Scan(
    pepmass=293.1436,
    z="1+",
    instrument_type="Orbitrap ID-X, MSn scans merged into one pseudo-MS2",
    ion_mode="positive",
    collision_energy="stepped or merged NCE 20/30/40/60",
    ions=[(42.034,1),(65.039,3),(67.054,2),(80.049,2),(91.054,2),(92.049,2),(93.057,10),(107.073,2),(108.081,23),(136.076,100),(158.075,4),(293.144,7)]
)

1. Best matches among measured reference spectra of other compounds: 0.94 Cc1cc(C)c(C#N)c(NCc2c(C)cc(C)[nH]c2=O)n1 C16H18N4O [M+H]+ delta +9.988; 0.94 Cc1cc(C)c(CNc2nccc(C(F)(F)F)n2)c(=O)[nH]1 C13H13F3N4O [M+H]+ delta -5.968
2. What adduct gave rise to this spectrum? [M+H]+
3. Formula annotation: C14H20N4OS
4. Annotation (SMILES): Cc1cc(C)c(CNc2nc(C(C)(C)C)ns2)c(=O)[nH]1
